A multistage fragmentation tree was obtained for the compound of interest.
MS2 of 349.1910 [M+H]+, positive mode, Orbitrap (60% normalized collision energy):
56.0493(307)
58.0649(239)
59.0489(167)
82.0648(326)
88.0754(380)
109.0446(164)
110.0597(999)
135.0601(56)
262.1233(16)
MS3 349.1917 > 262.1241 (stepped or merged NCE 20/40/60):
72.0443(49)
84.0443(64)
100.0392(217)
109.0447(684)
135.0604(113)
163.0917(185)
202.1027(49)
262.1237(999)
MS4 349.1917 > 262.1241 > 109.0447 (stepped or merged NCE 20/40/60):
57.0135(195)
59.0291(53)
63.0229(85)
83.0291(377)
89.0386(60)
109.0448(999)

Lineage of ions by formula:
C19H26FN2O3+ -(C4H9NO)-> C15H17FNO2+ -(C8H11NO2)-> C7H6F+
1. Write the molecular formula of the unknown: C19H25FN2O3
2. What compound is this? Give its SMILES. c1ccc(CC2CCCN2C(=O)C2CC(=O)N(CCOC)C2)cc1F
